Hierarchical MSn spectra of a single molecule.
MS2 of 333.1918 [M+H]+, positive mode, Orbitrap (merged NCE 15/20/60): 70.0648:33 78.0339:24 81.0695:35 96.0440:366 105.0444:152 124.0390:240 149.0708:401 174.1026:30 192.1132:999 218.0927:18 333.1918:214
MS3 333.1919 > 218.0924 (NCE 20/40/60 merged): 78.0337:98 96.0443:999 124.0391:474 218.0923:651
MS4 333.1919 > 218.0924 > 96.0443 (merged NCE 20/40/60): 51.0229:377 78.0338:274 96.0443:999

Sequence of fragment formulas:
C17H25N4O3+ -(C6H13NO)-> C11H12N3O2+ -(C6H6N2O)-> C5H6NO+
Neutral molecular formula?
C17H24N4O3
Structure, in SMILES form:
O=C(NC1CCC(O)CC1)N1CCN(C(=O)c2ccccn2)CC1
Proposed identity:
4-(pyridine-2-carbonyl)-N-[(1r,4r)-4-hydroxycyclohexyl]piperazine-1-carboxamide
